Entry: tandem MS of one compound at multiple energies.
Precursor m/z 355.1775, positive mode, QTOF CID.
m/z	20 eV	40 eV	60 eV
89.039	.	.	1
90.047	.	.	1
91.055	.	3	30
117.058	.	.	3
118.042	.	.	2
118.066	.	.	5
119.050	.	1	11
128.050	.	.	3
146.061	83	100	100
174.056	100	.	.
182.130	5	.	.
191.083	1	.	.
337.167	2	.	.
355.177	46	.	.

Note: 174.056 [C10H8NO2+] is the top peak at low CE, replaced by 146.061 [C9H8NO+] once the energy is high.
adduct	[M+H]+
fragments	174.056 C10H8NO2+; 146.061 C9H8NO+; 119.050 C8H7O+; 91.055 C7H7+
formula	C19H22N4O3
smiles	c12ccccc1C(=O)N(CC(=O)NC1CCCC1Oc1cnn(C)c1)C2
